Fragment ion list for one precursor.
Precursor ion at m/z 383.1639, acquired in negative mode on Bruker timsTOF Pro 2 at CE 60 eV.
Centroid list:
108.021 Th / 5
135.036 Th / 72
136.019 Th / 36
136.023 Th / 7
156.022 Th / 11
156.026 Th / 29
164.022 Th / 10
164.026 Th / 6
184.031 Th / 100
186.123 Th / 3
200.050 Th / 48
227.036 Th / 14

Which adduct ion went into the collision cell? [M-H]-
Which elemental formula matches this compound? C19H21FN6O2
What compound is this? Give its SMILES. CN1CCOC2CCN(C(=O)Nc3ccn(-c4cccc(F)c4C#N)n3)CC21
